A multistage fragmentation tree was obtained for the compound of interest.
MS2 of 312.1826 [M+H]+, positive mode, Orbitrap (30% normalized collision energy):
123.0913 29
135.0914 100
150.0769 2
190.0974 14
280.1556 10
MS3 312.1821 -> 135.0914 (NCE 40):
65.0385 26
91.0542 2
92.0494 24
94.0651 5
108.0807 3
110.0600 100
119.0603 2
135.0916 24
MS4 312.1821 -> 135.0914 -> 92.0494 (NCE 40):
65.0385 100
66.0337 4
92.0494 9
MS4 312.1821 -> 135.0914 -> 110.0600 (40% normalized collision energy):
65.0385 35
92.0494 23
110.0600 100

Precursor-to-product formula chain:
C17H22N5O+ -(C9H11N3O)-> C8H11N2+ -(C2H5N)-> C6H6N+
Question: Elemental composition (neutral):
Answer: C17H21N5O
Question: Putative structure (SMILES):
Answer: CN(C)c1ncccc1CNC(=O)c1ncnc2c1CCCC2
